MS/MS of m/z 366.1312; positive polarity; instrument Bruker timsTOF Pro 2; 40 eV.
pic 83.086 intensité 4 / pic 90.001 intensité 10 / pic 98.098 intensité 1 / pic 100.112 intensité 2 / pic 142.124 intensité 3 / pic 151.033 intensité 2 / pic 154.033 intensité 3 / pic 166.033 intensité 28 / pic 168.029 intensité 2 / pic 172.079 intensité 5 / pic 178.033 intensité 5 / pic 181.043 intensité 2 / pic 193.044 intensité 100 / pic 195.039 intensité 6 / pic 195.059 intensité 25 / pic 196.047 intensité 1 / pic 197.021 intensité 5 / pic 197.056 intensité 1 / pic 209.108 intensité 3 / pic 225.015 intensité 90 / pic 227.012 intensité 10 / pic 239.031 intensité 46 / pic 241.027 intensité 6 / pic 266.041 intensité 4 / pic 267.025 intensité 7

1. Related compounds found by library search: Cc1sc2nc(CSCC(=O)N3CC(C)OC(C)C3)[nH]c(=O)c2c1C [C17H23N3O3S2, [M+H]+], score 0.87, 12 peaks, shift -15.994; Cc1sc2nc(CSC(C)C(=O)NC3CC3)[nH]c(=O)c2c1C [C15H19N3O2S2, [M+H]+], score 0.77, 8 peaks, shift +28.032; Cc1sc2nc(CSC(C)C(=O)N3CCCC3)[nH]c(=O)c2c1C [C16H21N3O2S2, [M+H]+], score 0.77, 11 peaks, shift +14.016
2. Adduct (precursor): [M+H]+
3. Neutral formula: C17H23N3O2S2
4. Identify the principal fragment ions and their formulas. 239.031 C10H11N2OS2+, 225.015 C9H9N2OS2+, 195.059 C9H11N2OS+, 193.044 C9H9N2OS+, 90.001 C2H4NOS+
5. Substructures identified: amide, thioether, thiophene, pyrimidine
6. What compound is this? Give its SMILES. C1(NC(=O)CSCc2nc3sc(C)c(C)c3c(=O)[nH]2)CCCCC1
